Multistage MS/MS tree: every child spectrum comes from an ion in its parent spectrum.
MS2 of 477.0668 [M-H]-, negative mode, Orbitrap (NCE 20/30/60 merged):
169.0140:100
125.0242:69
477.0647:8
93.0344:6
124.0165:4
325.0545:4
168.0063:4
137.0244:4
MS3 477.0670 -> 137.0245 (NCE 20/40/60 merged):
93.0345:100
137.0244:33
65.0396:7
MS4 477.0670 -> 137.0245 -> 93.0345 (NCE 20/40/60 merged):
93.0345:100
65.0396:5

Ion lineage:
C21H17O13- -(C14H12O10)-> C7H5O3- -(CO2)-> C6H5O-
Provide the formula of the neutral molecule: C21H18O13
Assign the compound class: Benzoic acids and derivatives
Write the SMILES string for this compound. O=C(O)C1=CC(O)C(OC(=O)c2cc(O)c(O)c(O)c2)C(OC(=O)c2cc(O)c(O)c(O)c2)C1
What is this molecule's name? 3,4-Di-o-galloylshikimicacid
